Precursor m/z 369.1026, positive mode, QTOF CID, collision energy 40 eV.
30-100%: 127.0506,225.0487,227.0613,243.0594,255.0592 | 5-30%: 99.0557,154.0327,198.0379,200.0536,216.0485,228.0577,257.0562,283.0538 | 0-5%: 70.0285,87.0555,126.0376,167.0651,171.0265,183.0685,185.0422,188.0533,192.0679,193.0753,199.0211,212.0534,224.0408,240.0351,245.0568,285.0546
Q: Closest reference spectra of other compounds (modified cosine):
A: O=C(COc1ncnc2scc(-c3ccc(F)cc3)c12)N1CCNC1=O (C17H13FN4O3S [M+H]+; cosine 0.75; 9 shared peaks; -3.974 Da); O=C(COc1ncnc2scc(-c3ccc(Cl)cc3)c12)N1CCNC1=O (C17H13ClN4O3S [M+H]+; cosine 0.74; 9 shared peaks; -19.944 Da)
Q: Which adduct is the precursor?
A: [M+H]+
Q: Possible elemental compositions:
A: C18H16N4O3S (+2.7 ppm), C17H19Cl2FN4 (-4.8 ppm), C16H21ClF3O2P (+9.1 ppm); 140 CHNOPSFCl formulas within 10 ppm
Q: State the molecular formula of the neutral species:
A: C18H16N4O3S
Q: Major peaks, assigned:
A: 255.0592 C14H11N2OS+, 225.0487 C13H9N2S+, 127.0506 C5H7N2O2+
Q: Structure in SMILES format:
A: C1CN(C(=O)Cn2cnc3sc(C)c(-c4ccccc4)c3c2=O)C(=O)N1
